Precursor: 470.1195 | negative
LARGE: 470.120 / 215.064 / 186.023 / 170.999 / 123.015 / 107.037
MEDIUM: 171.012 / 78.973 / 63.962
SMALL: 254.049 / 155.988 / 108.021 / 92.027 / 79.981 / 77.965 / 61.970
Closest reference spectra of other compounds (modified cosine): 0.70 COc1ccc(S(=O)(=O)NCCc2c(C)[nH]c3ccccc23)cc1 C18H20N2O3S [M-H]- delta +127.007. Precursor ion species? [M-H]-. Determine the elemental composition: C23H25N3O4S2. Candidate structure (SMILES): COc1ccc(S(=O)(=O)NCCCC(=O)Nc2ccc(Sc3ccc(N)cc3)cc2)cc1. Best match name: BI-6C9. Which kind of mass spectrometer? Orbitrap ID-X, MSn scans merged into one pseudo-MS2. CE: stepped or merged NCE 20/30/40/60.
